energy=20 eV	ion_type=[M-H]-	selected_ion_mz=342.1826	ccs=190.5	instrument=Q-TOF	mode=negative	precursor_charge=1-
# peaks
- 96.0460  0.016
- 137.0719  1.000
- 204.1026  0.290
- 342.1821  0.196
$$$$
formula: C19H25N3O3
smiles: Cc1n[nH]c(C)c1C1COCCN1C(=O)c1ccc(C(C)C)cc1O
